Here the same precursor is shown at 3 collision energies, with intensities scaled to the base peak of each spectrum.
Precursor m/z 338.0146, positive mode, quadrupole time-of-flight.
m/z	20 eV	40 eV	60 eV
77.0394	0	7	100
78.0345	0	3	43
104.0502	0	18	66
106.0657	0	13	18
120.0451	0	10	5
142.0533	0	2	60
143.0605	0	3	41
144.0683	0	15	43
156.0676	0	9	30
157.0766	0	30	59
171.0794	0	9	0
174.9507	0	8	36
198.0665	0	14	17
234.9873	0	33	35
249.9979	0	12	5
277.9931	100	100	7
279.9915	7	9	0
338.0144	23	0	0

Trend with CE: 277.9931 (C11H9BrN3O+) dominant early, 77.0394 (C6H5+) dominant late.
{"adduct": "[M+H]+", "fragments": "277.9931 C11H9BrN3O+, 249.9979 C10H9BrN3+, 198.0665 C11H8N3O+, 174.9507 C4H4BrN2O+, 144.0683 C9H8N2+, 143.0605 C9H7N2+, 142.0533 C9H6N2+, 106.0657 C7H8N+", "formula": "C13H12BrN3O3", "smiles": "COC(=O)CNc1cccc(Oc2ncc(Br)cn2)c1"}
